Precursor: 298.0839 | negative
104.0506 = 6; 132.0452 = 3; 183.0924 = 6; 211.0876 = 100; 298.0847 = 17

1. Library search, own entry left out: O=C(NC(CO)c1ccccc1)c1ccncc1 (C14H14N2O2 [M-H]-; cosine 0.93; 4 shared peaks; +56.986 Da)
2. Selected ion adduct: [M-H]-
3. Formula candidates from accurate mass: C15H19ClFNS (+0.3 ppm), C10H16F3N3O2S (-1.2 ppm), C15H13N3O4 (+1.9 ppm), C12H17ClF3NO2 (+4.0 ppm), C9H18ClN3O6 (+9.2 ppm); 39 CHNOPSFCl formulas within 10 ppm
4. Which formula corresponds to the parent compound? C15H13N3O4
5. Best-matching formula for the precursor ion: C15H12N3O4-
6. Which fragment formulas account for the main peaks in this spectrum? 211.0876 C13H11N2O-; 183.0924 C12H11N2-; 104.0506 C7H6N-
7. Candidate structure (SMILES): NC(=O)C(NC(=O)c1ccnc(C(=O)O)c1)c1ccccc1
8. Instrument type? Bruker timsTOF Pro 2
9. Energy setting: 20/40/60 eV combined
10. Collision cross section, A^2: 262.5
